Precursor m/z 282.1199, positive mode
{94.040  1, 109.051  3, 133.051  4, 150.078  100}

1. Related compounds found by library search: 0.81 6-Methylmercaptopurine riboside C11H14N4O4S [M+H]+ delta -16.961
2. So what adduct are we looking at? [M+H]+
3. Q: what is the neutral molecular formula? C11H15N5O4
4. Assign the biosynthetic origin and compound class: Carbohydrates > Nucleosides
5. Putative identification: 1-Methyladenosine
6. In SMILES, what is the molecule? Cn1cnc2c(ncn2C2OC(CO)C(O)C2O)c1=N
7. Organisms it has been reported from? Phaseolus vulgaris, Homo sapiens
8. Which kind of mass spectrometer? Orbitrap ID-X
9. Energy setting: NCE 60
